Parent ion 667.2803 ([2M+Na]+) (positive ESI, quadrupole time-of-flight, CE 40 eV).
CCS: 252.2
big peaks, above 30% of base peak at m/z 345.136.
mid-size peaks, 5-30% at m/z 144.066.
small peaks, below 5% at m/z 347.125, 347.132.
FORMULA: C15H22N4O2S
